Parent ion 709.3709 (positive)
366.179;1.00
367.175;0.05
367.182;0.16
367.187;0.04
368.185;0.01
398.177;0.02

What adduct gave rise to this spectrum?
[2M+Na]+
MONOISOTOPIC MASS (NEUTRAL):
343.1896
What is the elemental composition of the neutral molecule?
C19H25N3O3
Assign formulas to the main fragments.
366.179 C19H25N3NaO3+
MS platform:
Bruker timsTOF Pro 2
CE:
20 eV
Collision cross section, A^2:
262.1
